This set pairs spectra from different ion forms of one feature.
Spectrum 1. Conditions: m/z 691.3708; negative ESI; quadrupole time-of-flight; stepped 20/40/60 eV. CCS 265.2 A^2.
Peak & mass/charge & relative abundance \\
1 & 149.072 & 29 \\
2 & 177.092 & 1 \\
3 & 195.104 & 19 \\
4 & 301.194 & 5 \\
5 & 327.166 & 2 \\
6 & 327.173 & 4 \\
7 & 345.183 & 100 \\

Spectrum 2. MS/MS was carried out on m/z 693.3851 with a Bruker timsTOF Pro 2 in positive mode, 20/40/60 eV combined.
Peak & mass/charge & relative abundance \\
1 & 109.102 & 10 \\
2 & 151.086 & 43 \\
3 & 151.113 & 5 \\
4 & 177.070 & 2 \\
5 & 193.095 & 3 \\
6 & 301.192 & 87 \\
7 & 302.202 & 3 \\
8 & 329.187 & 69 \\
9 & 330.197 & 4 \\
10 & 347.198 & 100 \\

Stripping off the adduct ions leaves 346.1890 from 691.3708 as [2M-H]-; 346.1889 from 693.3851 as [2M+H]+.
formula: C19H26N2O4
fragments: from the [2M+H]+ precursor, 347.198 C19H27N2O4+, 329.187 C19H25N2O3+, 301.192 C18H25N2O2+, 151.086 C8H11N2O+, 109.102 C8H13+
smiles: CC(=O)Nc1ccc(NC(=O)C(C)(CC(=O)O)C2CCCCC2)cc1
name: 3-cyclohexyl-3-[(4-acetamidophenyl)carbamoyl]-3-methylpropanoic acid
